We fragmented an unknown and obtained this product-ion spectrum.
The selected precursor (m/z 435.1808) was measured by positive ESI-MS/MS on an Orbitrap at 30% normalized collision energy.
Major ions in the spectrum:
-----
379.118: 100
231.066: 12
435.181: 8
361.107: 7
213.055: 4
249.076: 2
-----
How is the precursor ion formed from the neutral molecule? [M+H]+
Based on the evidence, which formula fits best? C26H26O6
Give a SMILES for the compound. c1(CC=C(C)C)c2c(c(O)c3c(=O)c(-c4ccc(O)cc4OC)coc13)C=CC(C)(C)O2
